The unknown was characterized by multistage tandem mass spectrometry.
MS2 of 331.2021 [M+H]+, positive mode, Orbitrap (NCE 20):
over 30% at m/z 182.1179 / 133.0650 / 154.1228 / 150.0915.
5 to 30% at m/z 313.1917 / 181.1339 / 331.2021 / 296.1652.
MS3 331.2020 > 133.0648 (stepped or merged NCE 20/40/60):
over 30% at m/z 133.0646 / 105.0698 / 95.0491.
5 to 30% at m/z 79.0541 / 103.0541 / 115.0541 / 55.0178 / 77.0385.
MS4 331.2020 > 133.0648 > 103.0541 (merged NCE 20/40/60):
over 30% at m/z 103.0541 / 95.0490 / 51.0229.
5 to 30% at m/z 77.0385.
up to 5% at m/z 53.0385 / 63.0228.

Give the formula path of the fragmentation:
C19H27N2O3+ -(C10H18N2O2)-> C9H9O+ -(CH2O)-> C8H7+
Q: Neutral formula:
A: C19H26N2O3
Q: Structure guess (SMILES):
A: C1(N)(C(=O)NC2c3ccccc3CC2O)C2CCCOC2C1(C)C
